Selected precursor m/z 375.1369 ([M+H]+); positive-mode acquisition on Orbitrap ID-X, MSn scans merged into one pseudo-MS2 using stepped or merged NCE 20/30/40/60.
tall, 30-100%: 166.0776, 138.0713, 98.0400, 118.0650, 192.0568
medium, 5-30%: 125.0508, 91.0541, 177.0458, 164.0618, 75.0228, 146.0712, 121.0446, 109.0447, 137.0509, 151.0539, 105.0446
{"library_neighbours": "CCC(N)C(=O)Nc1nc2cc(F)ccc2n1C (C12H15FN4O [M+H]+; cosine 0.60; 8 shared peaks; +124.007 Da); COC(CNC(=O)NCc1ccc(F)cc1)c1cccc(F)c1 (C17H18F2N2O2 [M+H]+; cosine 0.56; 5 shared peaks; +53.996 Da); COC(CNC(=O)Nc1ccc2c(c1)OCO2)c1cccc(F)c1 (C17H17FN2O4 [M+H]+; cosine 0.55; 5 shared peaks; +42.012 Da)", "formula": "C17H16F2N6O2", "fragments": "177.0458 C9H6FN2O+, 138.0713 C8H9FN+, 125.0508 C6H6FN2+, 121.0446 C8H6F+, 118.0650 C8H8N+, 109.0447 C7H6F+, 91.0541 C7H7+, 75.0228 C6H3+", "smiles": "Cc1nnnn1-c1cc(NC(=O)NCC(O)c2ccc(F)cc2)ccc1F"}
